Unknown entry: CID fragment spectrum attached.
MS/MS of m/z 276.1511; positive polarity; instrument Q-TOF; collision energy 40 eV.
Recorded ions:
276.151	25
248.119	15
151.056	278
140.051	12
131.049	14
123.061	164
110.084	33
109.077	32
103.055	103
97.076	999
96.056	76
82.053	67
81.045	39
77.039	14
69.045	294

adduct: [M+H]+
formula: C15H18FN3O
smiles: CCn1cncc1CNC1CCOc2c(F)cccc21
